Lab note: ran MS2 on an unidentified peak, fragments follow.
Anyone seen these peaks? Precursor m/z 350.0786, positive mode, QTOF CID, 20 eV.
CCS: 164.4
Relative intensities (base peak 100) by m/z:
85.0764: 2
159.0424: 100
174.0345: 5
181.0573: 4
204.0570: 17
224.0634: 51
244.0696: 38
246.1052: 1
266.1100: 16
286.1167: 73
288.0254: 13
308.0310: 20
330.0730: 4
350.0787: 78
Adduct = [M+H]+
Neutral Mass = 349.0708
Precursor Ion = C13H15F3N3O3S+
Fragments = 330.0730 C13H14F2N3O3S+; 308.0310 C10H9F3N3O3S+; 288.0254 C10H8F2N3O3S+; 159.0424 C8H6F3+
Neutral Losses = FH (hydrogen fluoride) to 330.0730; C3H6 (propene) to 308.0310
Formula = C13H14F3N3O3S
Rdbe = 7
Groups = phenol; benzene ring; trifluoromethyl
Smiles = CCCn1c(O)nnc1S(=O)(=O)Cc1ccccc1C(F)(F)F
